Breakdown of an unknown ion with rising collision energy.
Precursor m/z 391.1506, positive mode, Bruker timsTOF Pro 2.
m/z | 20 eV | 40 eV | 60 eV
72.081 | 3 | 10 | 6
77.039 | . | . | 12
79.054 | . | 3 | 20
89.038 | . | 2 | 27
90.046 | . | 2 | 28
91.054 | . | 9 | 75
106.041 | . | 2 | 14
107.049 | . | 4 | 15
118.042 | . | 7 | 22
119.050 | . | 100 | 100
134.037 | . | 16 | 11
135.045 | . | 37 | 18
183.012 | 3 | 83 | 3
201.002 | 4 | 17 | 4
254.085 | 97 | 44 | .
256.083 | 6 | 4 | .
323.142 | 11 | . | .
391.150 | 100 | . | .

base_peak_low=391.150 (C17H25F2N2O4S+); base_peak_high=119.050 (C8H7O+)
adduct: [M+H]+
fragments: 323.142 C16H23N2O3S+, 119.050 C8H7O+, 118.042 C8H6O+, 91.054 C7H7+, 90.046 C7H6+, 89.038 C7H5+, 77.039 C6H5+, 72.081 C4H10N+
formula: C17H24F2N2O4S
smiles: CCN(CC)S(=O)(=O)c1ccc(C)c(C(=O)N2CCC(OC(F)F)C2)c1
